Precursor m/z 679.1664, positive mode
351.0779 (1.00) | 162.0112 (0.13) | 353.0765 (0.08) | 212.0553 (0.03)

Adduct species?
[2M+Na]+
Write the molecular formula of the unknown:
C17H16N2O3S
Instrument:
Bruker timsTOF Pro 2
Which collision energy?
20/40/60 eV combined
CCS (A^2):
255.2
